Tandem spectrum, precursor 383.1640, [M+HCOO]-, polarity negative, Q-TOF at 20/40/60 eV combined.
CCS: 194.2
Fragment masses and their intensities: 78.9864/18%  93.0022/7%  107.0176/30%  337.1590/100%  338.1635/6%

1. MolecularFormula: C17H26N2O3S
2. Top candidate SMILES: CCS(=O)(=O)CC(C)NC(=O)N1CCC(c2ccccc2)CC1
